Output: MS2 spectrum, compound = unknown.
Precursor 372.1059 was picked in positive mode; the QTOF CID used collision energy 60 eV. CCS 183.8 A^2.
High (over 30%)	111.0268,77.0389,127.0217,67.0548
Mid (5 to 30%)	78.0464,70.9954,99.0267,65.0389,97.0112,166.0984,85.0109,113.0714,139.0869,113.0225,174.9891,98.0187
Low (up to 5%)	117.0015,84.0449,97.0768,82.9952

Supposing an [M+H]+ ion, M works out to 372.1059 - 1.0073 = 371.0986 Da.
Entry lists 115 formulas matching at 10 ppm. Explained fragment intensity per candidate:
C10H16F3N7O3S -0.3 ppm, 100%
C12H22FN3O5S2 +0.4 ppm, 100%
C14H21Cl2F2N3O2 +2.0 ppm, 100%
C13H15F2N7O2S +2.8 ppm, 100%
C15H21N3O4S2 +3.4 ppm, 100%
Equal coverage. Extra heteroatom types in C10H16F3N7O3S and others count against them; C15H21N3O4S2 stands (+3.4 ppm, RDBE 7).
So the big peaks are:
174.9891 C6H7O2S2+, loss of C9H15N3O2
166.0984 C8H12N3O+, loss of C7H10O3S2
139.0869 C7H11N2O+, loss of C8H11NO3S2
113.0714 C5H9N2O+, loss of C10H13NO3S2
111.0268 C6H7S+, loss of C9H15N3O4S
99.0267 C5H7S+, loss of C10H15N3O4S
97.0112 C5H5S+, loss of C10H17N3O4S
Identification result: 4-[(2,5-dimethylthiophen-3-yl)sulfonyl]-2-[5-(propan-2-yl)-1,3,4-oxadiazol-2-yl]morpholine (C15H21N3O4S2) with SMILES O1CCN(S(=O)(=O)c2cc(C)sc2C)CC1c1nnc(C(C)C)o1.
